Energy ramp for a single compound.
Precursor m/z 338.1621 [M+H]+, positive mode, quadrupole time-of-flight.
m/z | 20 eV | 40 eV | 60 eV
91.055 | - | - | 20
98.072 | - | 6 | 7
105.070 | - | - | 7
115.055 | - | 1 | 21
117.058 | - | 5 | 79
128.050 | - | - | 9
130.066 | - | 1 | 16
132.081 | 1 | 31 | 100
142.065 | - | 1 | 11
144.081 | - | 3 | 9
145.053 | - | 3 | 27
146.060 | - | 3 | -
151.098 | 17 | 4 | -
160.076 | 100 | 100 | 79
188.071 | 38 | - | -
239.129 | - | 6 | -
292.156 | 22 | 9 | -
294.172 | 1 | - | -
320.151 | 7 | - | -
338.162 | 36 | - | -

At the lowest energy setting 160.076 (C10H10NO+) is the base peak; at the highest, 132.081 (C9H10N+) is.
1. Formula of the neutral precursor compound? C18H19N5O2
2. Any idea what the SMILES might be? Cc1cc(NC(=O)C2CC(=O)N(C)c3ccccc32)nn1CCC#N
